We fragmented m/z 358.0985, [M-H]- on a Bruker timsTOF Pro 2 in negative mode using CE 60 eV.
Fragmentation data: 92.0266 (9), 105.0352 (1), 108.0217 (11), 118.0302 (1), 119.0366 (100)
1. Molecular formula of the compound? C16H17N5O3S
2. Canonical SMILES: O=S(=O)(Nc1nc2ncccn2n1)c1ccc(OC2CCCC2)cc1
3. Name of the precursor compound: 4-(cyclopentyloxy)-N-{[1,2,4]triazolo[1,5-a]pyrimidin-2-yl}benzene-1-sulfonamide
